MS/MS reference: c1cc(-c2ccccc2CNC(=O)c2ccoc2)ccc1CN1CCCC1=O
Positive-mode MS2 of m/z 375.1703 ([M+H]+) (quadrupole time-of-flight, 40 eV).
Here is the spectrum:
<peaks>
70.066	3 = C4H8N+
81.034	16 = C5H5O+
95.013	4 = C5H3O2+
98.060	12 = C5H8NO+
124.040	2 = C6H6NO2+
178.079	4 = C14H10+
179.086	100 = C14H11+
</peaks>
CCS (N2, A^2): 183.3
